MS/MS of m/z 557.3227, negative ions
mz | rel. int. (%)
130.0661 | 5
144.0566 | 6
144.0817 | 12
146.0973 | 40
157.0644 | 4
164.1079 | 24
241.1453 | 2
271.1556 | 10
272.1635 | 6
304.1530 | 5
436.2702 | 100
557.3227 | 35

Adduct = [M-H]-
Formula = C32H42N6O3
Rdbe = 15
Smiles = Cc1ccc(CCCO)c(NCc2ccc3nc(NCCCN4CCOCC4)n(Cc4nc(C)ccc4O)c3c2)c1
Instrument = Orbitrap ID-X, MSn scans merged into one pseudo-MS2
Collision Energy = stepped or merged NCE 20/30/40/60
